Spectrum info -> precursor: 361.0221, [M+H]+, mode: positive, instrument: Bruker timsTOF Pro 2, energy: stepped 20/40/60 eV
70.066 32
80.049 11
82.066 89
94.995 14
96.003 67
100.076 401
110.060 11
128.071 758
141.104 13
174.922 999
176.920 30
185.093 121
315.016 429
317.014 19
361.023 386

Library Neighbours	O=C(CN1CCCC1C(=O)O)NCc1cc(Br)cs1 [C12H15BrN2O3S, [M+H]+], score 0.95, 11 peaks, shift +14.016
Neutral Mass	360.0143
Formula	C13H17BrN2O3S
Fragments	315.016 C12H16BrN2OS+, 185.093 C8H13N2O3+, 174.922 C5H4BrS+, 128.071 C6H10NO2+, 100.076 C5H10NO+
Neutral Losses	CH2O2 (formic acid (or H2O + CO)) to 315.016
Diagnostic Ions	70.066 = pyrrolinium (proline/pyrrolidine immonium)
Smiles	CN(Cc1cc(Br)cs1)C(=O)CN1CCCC1C(=O)O
Name	(2R)-1-({[(4-bromothiophen-2-yl)methyl](methyl)carbamoyl}methyl)pyrrolidine-2-carboxylic acid
